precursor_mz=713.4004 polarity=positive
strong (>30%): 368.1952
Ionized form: [2M+Na]+
Formula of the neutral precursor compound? C19H27N3O3
Determine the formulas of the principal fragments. 368.1952 C19H27N3NaO3+
MS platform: Bruker timsTOF Pro 2
Collision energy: 40 eV
CCS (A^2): 259.9
